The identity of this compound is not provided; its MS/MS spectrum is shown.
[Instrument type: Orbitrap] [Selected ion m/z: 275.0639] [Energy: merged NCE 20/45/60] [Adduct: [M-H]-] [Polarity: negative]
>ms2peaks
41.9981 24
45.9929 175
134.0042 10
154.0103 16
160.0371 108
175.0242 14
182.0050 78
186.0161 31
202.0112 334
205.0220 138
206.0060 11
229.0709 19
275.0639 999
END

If [M-H]- is correct, the neutral compound is 275.0639 + 1.0073 = 276.0712 Da.
21 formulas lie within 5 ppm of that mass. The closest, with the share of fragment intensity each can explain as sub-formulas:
C9H16N4O2S2 -1.1 ppm, 99%
C8H12N4O7 +2.1 ppm, 96%
C6H14F2N4O4S +2.9 ppm, 97%
C11H11F3N2O3 -3.6 ppm, 100%
C7H17ClN2O7 -4.5 ppm, 74%
The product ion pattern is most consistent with C11H11F3N2O3 (mass error -3.6 ppm, RDBE 6).
Consistent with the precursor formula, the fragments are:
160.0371 C7H5F3N-, loss of C4H5NO3
45.9929 NO2-, loss of C11H10F3NO
Compound: flutamide. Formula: C11H11F3N2O3. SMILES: CC(C)C(=O)Nc1ccc([N+](=O)[O-])c(C(F)(F)F)c1.
